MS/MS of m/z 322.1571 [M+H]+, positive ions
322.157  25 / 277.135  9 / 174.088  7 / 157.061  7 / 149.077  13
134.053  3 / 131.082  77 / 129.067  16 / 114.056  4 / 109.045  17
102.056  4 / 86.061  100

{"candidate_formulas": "C16H20FN3O3 (+3.0 ppm), C16H23ClF3N (+8.4 ppm), C11H23N5O4S (+8.6 ppm); 35 CHNOPSFCl formulas within 10 ppm", "formula": "C16H20FN3O3", "precursor_ion": "C16H21FN3O3+", "fragments": "131.082 C5H11N2O2+; 109.045 C7H6F+; 86.061 C4H8NO+", "diagnostic_ions": "109.045 = fluorobenzyl", "groups": "amide; urea; benzene ring; morpholine; aryl fluoride", "smiles": "NC(=O)C1CN(C(=O)NC2CC(c3cccc(F)c3)C2)CCO1", "instrument": "Bruker timsTOF Pro 2", "collision_energy": "stepped 20/40/60 eV", "ccs": "182.0"}
